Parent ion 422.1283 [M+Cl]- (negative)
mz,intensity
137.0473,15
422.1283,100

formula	C20H22FN3O4
smiles	COc1cccc(NC(=O)NCC2CC(=O)N(c3ccc(F)cc3)C2)c1OC
instrument	Orbitrap ID-X
collision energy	merged NCE 15/20/60
